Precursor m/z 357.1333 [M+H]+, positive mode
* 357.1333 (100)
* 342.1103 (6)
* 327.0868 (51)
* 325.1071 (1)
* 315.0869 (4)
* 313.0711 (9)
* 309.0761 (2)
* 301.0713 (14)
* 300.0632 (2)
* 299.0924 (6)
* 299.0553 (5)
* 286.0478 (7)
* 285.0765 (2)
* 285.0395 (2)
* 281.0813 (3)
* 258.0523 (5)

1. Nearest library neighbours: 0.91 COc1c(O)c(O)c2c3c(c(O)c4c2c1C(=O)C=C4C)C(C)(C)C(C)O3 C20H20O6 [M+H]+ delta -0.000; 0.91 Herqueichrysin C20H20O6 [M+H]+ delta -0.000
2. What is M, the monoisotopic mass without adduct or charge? 356.1260
3. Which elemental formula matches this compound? C20H20O6
4. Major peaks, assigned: 327.0868 C18H15O6+; 313.0711 C17H13O6+; 301.0713 C16H13O6+
5. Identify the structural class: Phenalenes / Phenalenones
6. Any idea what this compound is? (+/-)-Deoxyherqueinone
7. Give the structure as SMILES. COC1=C(O)c2c(O)c3c(c4c(C)cc(O)c(c24)C1=O)OC(C)C3(C)C
8. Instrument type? Orbitrap ID-X
9. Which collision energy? NCE 20/45/60 merged
